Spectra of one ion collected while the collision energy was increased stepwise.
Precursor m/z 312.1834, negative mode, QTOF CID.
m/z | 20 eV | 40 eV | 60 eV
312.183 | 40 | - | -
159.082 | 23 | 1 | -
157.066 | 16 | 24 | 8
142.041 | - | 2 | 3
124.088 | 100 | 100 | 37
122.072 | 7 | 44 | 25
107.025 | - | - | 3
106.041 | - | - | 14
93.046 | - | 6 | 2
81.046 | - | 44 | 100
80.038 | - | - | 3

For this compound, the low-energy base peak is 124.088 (C6H10N3-) and the high-energy base peak is 81.046 (C4H5N2-).
What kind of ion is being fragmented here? [M-H]-. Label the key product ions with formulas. 159.082 C11H11O-; 157.066 C11H9O-; 124.088 C6H10N3-; 122.072 C6H8N3-; 106.041 C5H4N3-; 81.046 C4H5N2-. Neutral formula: C17H23N5O. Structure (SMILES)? Cc1ccc(CCC(=O)NC2CNCC2n2ccnn2)c(C)c1.
